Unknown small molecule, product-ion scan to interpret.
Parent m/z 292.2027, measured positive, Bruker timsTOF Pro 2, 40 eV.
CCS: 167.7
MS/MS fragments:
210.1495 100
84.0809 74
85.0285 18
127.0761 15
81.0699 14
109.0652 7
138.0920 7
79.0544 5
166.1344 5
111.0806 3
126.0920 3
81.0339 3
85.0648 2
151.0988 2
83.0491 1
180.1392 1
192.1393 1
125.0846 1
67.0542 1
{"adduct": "[M+H]+", "precursor_ion": "C16H26N3O2+", "formula": "C16H25N3O2", "rdbe": "6", "smiles": "O=C(CCC1CCCO1)N1CCCC1Cn1cc(C)cn1"}
